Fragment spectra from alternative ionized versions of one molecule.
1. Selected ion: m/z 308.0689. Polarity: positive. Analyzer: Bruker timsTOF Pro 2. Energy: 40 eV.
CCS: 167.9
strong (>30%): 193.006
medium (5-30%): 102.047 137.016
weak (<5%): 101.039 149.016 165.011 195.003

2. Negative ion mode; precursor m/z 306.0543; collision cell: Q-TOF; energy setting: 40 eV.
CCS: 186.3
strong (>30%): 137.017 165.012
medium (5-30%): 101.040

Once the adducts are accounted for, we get 307.0616 from 308.0689 as [M+H]+; 307.0616 from 306.0543 as [M-H]-.
Which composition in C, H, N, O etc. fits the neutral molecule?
C15H14ClNO4
Which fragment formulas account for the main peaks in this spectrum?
from the [M+H]+ precursor, 193.006 C10H6ClO2+; 165.011 C9H6ClO+; 137.016 C8H6Cl+; 102.047 C8H6+; 101.039 C8H5+
Give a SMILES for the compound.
c12cccc(Cl)c1oc(C(=O)N1CCC(C(=O)O)C1)c2C
